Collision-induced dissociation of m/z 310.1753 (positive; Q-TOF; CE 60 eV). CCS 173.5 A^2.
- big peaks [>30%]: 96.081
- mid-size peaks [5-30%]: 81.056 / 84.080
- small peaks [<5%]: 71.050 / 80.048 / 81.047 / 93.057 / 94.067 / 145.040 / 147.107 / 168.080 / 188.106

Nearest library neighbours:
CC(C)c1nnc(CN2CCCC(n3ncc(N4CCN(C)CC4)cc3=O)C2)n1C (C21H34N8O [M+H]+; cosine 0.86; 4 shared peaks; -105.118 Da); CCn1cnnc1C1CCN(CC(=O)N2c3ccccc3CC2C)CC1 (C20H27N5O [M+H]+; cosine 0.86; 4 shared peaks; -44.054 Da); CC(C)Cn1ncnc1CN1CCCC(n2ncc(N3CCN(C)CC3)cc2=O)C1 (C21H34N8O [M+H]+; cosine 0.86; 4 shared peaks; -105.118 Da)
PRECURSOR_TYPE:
[M+Na]+
Predicted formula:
C14H21N7
Top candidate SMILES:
Cc1cnn(CC2CCCN2Cc2nnnn2C2CC2)c1
